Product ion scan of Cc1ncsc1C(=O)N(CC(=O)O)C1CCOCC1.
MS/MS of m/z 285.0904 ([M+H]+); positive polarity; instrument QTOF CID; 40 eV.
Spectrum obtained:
- FAINT, below 5%: 70.9963, 73.0118, 285.0904
- MODERATE, 5-30%: 98.0068, 144.0119, 201.0333
- INTENSE, above 30% of base peak: 100.0223, 126.0013, 155.0278
CCS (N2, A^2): 165.7
